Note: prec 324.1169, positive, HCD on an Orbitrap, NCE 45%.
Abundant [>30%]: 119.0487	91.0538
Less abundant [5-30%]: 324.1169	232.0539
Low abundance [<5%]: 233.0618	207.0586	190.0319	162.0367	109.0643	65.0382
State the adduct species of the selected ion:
[M+H]+
Which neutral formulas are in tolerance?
C18H17N3OS (+1.2 ppm), C10H18F5N3OS (+1.7 ppm), C15H18FN3O2S (-2.3 ppm); 28 CHNOPSFCl formulas within 5 ppm
Q: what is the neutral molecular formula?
C18H17N3OS
Count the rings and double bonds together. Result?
12
Report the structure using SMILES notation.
Cc1ccc(C(=O)c2sc(NCc3ccccc3)nc2N)cc1
